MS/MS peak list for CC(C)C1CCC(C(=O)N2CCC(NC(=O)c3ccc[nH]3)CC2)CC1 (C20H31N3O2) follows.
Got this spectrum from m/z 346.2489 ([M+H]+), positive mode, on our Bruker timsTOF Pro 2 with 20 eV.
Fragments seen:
194.129/1000
346.249/941
253.228/514
125.133/178
279.207/134
84.081/65
101.107/49
69.070/48
83.085/34
176.119/33
235.218/23
127.087/20
Ion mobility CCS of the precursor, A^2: 194.5
